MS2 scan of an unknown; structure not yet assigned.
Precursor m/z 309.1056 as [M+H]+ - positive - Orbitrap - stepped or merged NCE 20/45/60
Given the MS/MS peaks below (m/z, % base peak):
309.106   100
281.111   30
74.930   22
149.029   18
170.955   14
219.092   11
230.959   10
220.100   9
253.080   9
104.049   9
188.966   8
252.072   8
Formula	C18H16N2OS
Smiles	O=Cc1cn(-c2ccccc2)nc1-c1ccc(SCC)cc1
